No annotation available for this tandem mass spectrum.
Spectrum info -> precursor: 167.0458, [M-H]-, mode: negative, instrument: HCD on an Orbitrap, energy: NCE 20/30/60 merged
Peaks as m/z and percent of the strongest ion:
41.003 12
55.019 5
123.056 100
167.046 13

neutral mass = 168.0535
precursor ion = C7H7N2O3-
fragments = 123.056 C6H7N2O-
neutral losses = CO2 (carbon dioxide) to 123.056
formula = C7H8N2O3
rdbe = 5
groups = carboxylic acid
smiles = n1[nH]c(=O)c(C(=O)O)c(C)c1C
